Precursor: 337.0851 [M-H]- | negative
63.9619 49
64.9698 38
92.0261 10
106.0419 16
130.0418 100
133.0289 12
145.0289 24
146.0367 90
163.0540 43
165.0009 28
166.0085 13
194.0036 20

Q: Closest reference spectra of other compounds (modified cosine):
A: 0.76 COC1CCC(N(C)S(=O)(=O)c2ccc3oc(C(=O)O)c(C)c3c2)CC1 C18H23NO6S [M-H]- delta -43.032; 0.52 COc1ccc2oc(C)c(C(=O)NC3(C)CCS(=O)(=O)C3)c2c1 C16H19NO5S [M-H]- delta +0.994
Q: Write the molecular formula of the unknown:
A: C15H18N2O5S
Q: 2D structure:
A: Cc1c(C(=O)O)oc2ccc(S(=O)(=O)N3CCN(C)CC3)cc12
Q: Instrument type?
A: Orbitrap ID-X
Q: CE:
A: 60% (normalized)
